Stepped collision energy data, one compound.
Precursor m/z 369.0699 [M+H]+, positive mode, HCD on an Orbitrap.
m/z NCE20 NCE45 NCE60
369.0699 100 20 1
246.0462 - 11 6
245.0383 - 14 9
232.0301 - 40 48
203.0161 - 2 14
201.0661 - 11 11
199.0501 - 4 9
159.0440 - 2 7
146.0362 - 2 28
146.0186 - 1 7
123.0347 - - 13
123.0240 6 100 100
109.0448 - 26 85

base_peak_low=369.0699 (C19H14FN2O3S+); base_peak_high=123.0240 (C7H4FO+)
What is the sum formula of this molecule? C19H13FN2O3S
Structure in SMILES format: c1cc(C(=O)CSc2ccc(-c3ccc4c(c3)OCO4)nn2)ccc1F
